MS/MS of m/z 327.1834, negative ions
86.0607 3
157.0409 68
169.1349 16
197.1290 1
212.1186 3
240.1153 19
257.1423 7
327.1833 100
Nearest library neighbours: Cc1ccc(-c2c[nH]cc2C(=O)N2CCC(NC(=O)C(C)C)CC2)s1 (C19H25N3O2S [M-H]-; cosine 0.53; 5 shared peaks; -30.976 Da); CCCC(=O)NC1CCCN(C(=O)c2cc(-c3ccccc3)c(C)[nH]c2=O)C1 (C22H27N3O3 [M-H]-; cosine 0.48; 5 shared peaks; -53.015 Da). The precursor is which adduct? [M-H]-. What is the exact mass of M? 328.1899. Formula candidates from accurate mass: C18H24N4O2 (+2.3 ppm), C12H26F2N4O4 (-4.7 ppm), C15H28N4O2S (-8.0 ppm), C12H29ClN4O4 (+9.0 ppm), C16H23F3N4 (+9.7 ppm); 30 CHNOPSFCl formulas within 10 ppm. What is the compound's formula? C18H24N4O2. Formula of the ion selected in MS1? C18H23N4O2-. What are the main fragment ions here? 240.1153 C14H14N3O-, 169.1349 C9H17N2O-, 157.0409 C9H5N2O-. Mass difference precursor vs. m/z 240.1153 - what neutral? C4H9NO. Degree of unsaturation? 9. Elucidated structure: CC(C)C(=O)NC1CCCN(C(=O)CNc2ccc(C#N)cc2)C1. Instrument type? Bruker timsTOF Pro 2. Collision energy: 20 eV. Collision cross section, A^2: 180.6.
